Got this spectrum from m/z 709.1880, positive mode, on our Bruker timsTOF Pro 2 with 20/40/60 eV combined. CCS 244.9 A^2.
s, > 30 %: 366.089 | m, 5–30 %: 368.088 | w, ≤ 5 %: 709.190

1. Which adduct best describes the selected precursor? [2M+Na]+
2. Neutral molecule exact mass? 343.0991
3. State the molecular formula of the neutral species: C17H17N3O3S
